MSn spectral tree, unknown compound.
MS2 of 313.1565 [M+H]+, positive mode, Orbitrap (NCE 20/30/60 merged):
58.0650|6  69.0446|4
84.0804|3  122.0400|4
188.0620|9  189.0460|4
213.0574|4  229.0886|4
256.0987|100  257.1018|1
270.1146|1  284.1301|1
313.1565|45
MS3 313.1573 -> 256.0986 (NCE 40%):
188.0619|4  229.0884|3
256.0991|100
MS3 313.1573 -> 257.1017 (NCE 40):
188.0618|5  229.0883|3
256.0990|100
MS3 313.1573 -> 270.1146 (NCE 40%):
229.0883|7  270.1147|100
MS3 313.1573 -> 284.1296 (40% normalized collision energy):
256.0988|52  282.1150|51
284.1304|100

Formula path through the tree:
C16H18FN6+ -(C3H7N)-> C13H11FN5+
C16H18FN6+ -(C2H5N)-> C14H13FN5+
C16H18FN6+ -(CH3N)-> C15H15FN5+
Formula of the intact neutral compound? C16H17FN6
Assigned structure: CN1CCN(c2nc(N)c(C#N)c(-c3ccc(F)cc3)n2)CC1
